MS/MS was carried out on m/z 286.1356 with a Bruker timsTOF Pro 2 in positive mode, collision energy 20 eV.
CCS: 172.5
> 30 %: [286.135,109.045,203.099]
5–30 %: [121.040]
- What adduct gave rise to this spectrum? [M+H]+
- Elemental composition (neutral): C16H16FN3O
- Formula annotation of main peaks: 203.099 C12H12FN2+, 121.040 C6H5N2O+, 109.045 C7H6F+
- Exam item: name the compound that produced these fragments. 6-{[(3-fluorophenyl)methyl]amino}-N-(prop-2-en-1-yl)pyridine-3-carboxamide
- Resolved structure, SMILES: C=CCNC(=O)c1ccc(NCc2cccc(F)c2)nc1
